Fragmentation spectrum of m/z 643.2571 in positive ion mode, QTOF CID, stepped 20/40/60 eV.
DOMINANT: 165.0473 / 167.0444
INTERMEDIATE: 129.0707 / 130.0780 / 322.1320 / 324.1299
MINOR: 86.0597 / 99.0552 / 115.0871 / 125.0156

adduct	[2M+H]+
formula	C16H20ClN3O2
smiles	O=C1CCN(C(=O)NC(c2ccc(Cl)cc2)C2CC2)CCN1
name	N-[(4-chlorophenyl)(cyclopropyl)methyl]-5-oxo-1,4-diazepane-1-carboxamide
